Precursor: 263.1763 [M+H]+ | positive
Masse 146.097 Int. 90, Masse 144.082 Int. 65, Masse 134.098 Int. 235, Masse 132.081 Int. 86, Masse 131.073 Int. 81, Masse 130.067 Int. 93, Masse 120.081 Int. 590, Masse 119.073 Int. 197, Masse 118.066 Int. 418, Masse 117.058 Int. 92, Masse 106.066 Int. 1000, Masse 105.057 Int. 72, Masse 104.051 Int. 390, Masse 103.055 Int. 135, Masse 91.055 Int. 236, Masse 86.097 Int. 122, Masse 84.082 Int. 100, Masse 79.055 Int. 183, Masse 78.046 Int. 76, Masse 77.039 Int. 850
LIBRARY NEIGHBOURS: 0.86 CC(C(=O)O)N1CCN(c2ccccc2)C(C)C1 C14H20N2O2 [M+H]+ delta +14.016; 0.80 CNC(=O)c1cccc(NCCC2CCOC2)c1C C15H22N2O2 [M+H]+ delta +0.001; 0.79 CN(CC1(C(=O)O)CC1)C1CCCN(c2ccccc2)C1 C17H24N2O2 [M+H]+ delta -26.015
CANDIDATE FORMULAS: C8H22N8S (+0.8 ppm), C15H22N2O2 (+3.4 ppm), C8H19FN8O (+9.3 ppm); 8 CHNOPSFCl formulas within 10 ppm
FORMULA: C15H22N2O2
FRAGMENTS: 120.081 C8H10N+; 118.066 C8H8N+; 106.066 C7H8N+; 104.051 C7H6N+; 77.039 C6H5+
SMILES: c1ccccc1N1CCCN(C(CC)C(=O)O)CC1
INSTRUMENT: Bruker timsTOF Pro 2
COLLISION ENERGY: 60 eV
